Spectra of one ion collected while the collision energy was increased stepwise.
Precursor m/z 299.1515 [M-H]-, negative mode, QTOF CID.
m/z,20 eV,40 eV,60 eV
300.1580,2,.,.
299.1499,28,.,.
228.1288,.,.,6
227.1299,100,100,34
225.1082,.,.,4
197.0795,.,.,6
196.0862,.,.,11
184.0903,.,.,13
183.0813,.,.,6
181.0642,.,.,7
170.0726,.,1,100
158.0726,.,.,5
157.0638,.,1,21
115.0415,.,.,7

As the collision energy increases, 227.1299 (C13H15N4-) gives way to 170.0726 (C10H8N3-) as the dominant ion.
Q: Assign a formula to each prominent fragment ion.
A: 227.1299 C13H15N4-, 196.0862 C12H10N3-, 170.0726 C10H8N3-
Q: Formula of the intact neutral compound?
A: C16H20N4O2
Q: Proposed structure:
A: O=C(O)CCN1CCC(c2nc(-c3ccccc3)n[nH]2)CC1
